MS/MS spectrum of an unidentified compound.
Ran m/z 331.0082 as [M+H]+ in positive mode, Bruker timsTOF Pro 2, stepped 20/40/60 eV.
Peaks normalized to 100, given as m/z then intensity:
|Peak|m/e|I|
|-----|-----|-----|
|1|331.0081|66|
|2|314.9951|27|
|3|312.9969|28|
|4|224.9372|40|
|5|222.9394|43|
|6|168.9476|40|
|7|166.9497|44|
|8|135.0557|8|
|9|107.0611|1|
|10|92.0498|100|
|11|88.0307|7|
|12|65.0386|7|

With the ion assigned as [M+H]+, the free molecule has mass 331.0082 - 1.0073 = 330.0009.
Allowing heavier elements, C15H11BrN2O2 fits at +1.6 ppm (RDBE 11).
The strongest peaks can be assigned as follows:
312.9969 C15H10BrN2O+, loss of water (H2O)
222.9394 C9H4BrO2+, loss of C6H8N2
166.9497 C7H4Br+, loss of C8H8N2O2
135.0557 C7H7N2O+, loss of C8H5BrO
92.0498 C6H6N+, loss of C9H6BrNO2
Answer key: 5-bromo-N-[(pyridin-2-yl)methyl]-1-benzofuran-2-carboxamide (C15H11BrN2O2); SMILES O=C(NCc1ccccn1)c1cc2cc(Br)ccc2o1
